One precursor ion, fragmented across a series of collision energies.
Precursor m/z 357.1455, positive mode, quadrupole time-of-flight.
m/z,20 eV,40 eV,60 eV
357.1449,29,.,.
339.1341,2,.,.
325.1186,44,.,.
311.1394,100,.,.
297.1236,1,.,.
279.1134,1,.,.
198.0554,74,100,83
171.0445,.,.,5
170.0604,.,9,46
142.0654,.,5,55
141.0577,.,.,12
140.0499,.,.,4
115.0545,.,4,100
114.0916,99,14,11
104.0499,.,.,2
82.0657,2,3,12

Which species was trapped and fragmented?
[M+H]+
Major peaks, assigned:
325.1186 C18H17N2O4+; 311.1394 C18H19N2O3+; 198.0554 C12H8NO2+; 170.0604 C11H8NO+; 142.0654 C10H8N+; 141.0577 C10H7N+; 114.0916 C6H12NO+; 82.0657 C5H8N+
Molecular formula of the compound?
C19H20N2O5
Write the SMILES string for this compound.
C1CCN(C(=O)c2ncccc2Oc2ccccc2)C1(COC)C(=O)O
